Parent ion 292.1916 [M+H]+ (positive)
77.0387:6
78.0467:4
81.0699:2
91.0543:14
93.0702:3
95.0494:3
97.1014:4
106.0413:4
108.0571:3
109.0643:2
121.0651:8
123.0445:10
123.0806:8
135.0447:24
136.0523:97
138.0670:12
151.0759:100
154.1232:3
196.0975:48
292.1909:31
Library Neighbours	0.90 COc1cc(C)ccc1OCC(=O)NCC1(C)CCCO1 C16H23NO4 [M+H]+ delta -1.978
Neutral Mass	291.1834
Candidate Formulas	C14H26FNO4 (-0.9 ppm), C17H25NO3 (+3.0 ppm), C15H22FN5 (-5.5 ppm), C12H26ClN5O (+6.0 ppm), C11H26N5O2P (+6.6 ppm); 10 CHNOPSFCl formulas within 10 ppm
Formula	C17H25NO3
Fragments	196.0975 C10H14NO3+, 151.0759 C9H11O2+, 136.0523 C8H8O2+, 135.0447 C8H7O2+, 91.0543 C7H7+
Diagnostic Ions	77.0387 = phenyl
Smiles	C1CCCCC(NC(=O)COc2ccc(C)cc2OC)C1
Instrument	Bruker timsTOF Pro 2
Collision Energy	20/40/60 eV combined
Ccs	176.0
